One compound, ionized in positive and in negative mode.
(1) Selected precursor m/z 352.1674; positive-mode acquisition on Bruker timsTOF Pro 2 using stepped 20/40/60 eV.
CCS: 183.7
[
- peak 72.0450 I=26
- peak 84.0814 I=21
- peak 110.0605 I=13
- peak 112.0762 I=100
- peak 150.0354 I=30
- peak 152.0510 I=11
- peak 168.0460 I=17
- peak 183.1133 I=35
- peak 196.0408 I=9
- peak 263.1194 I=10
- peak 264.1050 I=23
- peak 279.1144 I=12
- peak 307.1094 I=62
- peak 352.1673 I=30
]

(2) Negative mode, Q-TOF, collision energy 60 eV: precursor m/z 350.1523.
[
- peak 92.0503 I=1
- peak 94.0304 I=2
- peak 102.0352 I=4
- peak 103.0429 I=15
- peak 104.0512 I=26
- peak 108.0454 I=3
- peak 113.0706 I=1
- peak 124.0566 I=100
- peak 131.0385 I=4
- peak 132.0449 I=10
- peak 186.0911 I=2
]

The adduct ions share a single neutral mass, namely 351.1601 from 352.1674 as [M+H]+; 351.1596 from 350.1523 as [M-H]-.
Question: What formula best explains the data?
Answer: C17H22FN3O4
Question: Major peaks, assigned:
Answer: from the [M+H]+ precursor, 307.1094 C15H16FN2O4+, 183.1133 C9H15N2O2+, 150.0354 C8H5FNO+, 112.0762 C6H10NO+, 72.0450 C3H6NO+
Question: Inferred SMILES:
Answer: Cc1cc(F)c(NC(=O)C2CCN(C(=O)N(C)C)CC2)cc1C(=O)O
Question: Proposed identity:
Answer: 5-[1-(dimethylcarbamoyl)piperidine-4-amido]-4-fluoro-2-methylbenzoic acid
